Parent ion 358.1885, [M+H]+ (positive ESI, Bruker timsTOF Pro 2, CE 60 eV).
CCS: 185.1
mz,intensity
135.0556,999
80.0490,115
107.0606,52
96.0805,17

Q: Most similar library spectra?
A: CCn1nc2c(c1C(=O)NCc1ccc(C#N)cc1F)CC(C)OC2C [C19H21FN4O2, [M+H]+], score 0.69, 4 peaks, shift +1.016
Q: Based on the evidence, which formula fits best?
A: C18H23N5O3
Q: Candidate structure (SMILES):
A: O=C(c1cnn2c1CCC2)N1CCCC(O)(Cc2nc(C3CC3)no2)C1
